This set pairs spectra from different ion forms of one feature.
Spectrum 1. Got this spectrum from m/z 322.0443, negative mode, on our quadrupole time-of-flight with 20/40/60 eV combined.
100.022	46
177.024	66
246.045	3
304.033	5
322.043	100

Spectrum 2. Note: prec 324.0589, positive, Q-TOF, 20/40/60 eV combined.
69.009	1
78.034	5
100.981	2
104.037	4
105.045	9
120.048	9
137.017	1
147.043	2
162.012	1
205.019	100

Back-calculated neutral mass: 323.0516 from 322.0443 as [M-H]-; 323.0516 from 324.0589 as [M+H]+.
1. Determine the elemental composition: C12H13N5O2S2
2. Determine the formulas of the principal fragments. from the [M+H]+ precursor, 205.019 C8H5N4OS+, 120.048 C4H10NOS+, 78.034 C5H4N+
3. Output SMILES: O=C(Nc1nnc(-c2ccccn2)s1)N1CCS(=O)CC1
